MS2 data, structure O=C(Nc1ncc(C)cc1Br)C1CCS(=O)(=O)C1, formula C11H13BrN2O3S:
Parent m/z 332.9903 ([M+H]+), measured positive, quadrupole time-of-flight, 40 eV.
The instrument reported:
# Peak m/z  Int.  assignment
85.0119  0.05  C4H5S+
108.0687  0.05  C6H8N2+
129.0015  0.12  C5H5O2S+
147.0121  0.04  C5H7O3S+
169.9610  0.08  C6H5BrN+
185.9799  0.02  C6H7BrN2+
186.9872  1.00  C6H8BrN2+
198.9873  0.02  C7H8BrN2+
210.9866  0.04  C8H8BrN2+
222.9892  0.02
237.0022  0.03  C10H10BrN2+
238.9820  0.04  C9H8BrN2O+
239.9902  0.05  C9H9BrN2O+
252.9965  0.07  C10H10BrN2O+
267.0133  0.04  C11H12BrN2O+
